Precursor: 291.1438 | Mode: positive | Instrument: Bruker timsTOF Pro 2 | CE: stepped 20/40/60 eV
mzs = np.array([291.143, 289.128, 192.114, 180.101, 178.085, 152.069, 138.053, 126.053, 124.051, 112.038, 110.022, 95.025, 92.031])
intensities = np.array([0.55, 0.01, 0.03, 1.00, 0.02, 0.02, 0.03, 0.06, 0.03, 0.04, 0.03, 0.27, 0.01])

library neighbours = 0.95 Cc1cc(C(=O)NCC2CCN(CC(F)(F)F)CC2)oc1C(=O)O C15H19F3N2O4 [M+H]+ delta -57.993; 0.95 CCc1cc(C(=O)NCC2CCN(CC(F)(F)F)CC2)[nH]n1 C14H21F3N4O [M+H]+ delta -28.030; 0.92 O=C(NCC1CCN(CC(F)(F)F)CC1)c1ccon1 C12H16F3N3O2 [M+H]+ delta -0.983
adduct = [M+H]+
formula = C12H17F3N4O
precursor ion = C12H18F3N4O+
smiles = C(=O)(NCC1CCN(CC(F)(F)F)CC1)c1cc[nH]n1
